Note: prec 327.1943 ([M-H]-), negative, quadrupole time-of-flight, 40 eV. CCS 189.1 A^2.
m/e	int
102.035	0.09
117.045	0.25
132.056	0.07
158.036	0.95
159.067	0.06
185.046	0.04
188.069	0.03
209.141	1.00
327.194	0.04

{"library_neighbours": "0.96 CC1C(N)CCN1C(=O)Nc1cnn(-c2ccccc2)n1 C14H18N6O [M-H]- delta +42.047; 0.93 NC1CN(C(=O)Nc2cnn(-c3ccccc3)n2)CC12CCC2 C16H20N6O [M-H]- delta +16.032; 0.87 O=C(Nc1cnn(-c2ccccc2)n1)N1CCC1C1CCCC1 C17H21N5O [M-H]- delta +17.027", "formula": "C17H24N6O", "fragments": "185.046 C9H5N4O-; 159.067 C8H7N4-", "rdbe": "9", "smiles": "CC1CN(C)CCC1N(C)C(=O)Nc1cnn(-c2ccccc2)n1"}
